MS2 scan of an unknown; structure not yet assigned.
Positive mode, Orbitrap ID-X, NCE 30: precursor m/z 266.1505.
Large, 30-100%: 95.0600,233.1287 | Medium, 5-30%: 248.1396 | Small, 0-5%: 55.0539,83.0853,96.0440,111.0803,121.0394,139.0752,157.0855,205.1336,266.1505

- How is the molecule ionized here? [M+H]+
- Give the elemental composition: C13H19N3O3
- Structure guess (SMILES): O=C(CCCCCCC(=O)Nc1cccnc1)NO
- Exam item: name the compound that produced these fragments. pyroxamide
